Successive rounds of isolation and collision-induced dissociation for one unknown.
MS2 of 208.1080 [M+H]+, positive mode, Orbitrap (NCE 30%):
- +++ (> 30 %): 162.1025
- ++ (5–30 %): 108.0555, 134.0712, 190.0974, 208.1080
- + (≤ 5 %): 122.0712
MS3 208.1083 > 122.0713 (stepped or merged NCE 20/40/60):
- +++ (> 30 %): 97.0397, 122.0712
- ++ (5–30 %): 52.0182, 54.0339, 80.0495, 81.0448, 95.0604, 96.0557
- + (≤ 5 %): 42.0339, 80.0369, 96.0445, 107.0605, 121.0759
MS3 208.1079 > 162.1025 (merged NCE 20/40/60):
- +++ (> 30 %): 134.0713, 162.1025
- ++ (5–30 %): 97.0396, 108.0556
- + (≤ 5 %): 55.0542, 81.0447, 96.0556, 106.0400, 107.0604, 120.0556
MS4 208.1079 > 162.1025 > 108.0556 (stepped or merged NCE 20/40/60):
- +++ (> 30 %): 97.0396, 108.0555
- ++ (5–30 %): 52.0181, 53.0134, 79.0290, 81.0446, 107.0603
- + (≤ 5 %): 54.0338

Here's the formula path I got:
C10H14N3O2+ -(C4H6O2)-> C6H8N3+
C10H14N3O2+ -(CH2O2)-> C9H12N3+ -(C4H6)-> C5H6N3+
Question: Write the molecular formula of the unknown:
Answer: C10H13N3O2
Question: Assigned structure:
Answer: O=C(O)C1CCCN(c2ncccn2)C1
